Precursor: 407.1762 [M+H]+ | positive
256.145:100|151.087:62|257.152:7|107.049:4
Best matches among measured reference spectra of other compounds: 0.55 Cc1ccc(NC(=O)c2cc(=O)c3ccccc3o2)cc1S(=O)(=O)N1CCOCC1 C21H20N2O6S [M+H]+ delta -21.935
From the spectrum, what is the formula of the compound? C19H26N4O4S
Assign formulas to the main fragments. 256.145 C15H18N3O+, 151.087 C8H11N2O+
Structure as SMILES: CCCc1cc(C(=O)Nc2ccc(CS(=O)(=O)N3CCOCC3)cc2)n(C)n1
Which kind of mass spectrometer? Orbitrap ID-X
CE: 30% (normalized)
